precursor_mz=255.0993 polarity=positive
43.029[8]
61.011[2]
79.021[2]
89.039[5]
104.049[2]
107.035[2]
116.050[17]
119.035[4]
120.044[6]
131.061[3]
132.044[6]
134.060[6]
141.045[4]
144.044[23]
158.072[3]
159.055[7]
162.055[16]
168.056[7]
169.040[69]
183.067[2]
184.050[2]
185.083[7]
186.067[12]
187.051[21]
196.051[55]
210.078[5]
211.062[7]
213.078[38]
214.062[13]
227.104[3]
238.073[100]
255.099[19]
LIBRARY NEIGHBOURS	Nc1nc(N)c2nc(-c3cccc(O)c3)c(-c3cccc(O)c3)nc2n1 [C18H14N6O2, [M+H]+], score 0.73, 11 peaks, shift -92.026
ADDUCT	[M+H]+
CANDIDATE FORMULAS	C9H19O6P (+0.4 ppm), C14H13F3O (+0.7 ppm), C9H19FN2OS2 (-1.0 ppm), C12H10N6O (+1.6 ppm), C8H15FN2O6 (+2.4 ppm); 11 CHNOPSFCl formulas within 5 ppm
FORMULA	C12H10N6O
FRAGMENTS	238.073 C12H8N5O+, 210.078 C11H8N5+
CLASS	Organoheterocyclic compounds > Pteridines and derivatives
SMILES	Nc1nc(N)c2nc(-c3cccc(O)c3)cnc2n1
INSTRUMENT	Orbitrap ID-X
COLLISION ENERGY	60% (normalized)
